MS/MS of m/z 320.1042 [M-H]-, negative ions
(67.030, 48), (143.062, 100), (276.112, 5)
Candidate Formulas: C18H15N3O3 (+0.4 ppm), C12H20ClF4NO2 (-1.2 ppm), C11H15N9OS (-1.7 ppm), C10H19N5O5S (+2.4 ppm), C18H18ClF2N (+5.9 ppm); 52 CHNOPSFCl formulas within 10 ppm
Formula: C18H15N3O3
Smiles: O=C(O)c1cccc(CNC(=O)c2cccc(-n3ccnc3)c2)c1
Instrument: Bruker timsTOF Pro 2
Collision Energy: 40 eV
Ccs: 180.5
